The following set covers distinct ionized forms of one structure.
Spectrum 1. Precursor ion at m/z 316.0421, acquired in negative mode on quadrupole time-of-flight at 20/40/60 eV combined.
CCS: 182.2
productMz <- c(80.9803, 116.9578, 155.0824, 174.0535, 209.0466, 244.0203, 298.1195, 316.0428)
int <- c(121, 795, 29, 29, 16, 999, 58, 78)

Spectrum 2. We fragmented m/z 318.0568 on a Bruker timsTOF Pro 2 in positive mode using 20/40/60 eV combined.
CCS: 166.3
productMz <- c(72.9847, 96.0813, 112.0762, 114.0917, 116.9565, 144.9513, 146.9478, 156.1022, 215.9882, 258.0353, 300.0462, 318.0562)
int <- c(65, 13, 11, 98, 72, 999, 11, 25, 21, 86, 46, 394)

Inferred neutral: 317.0494 from 316.0421 as [M-H]-, 317.0495 from 318.0568 as [M+H]+
1. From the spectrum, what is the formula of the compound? C13H16ClNO4S
2. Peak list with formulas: from the [M+H]+ precursor, 300.0462 C13H15ClNO3S+; 258.0353 C11H13ClNO2S+; 144.9513 C5H2ClOS+; 116.9565 C4H2ClS+; 114.0917 C6H12NO+
3. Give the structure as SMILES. O=C(O)CCN(CC1CCCO1)C(=O)c1ccc(Cl)s1
